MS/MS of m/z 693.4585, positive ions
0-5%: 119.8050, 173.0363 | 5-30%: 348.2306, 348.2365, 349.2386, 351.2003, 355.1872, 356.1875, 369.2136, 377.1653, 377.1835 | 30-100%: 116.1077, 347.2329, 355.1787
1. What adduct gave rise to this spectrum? [2M+H]+
2. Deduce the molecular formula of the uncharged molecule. C20H30N2O3
3. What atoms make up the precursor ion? C40H61N4O6+
4. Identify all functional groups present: alcohol, urea, benzene ring
5. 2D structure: CN(CC1CC(O)C1)C(=O)NC1CC(OCc2ccccc2)C1(C)C
6. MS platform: Bruker timsTOF Pro 2
7. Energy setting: 40 eV
8. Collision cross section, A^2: 254.4
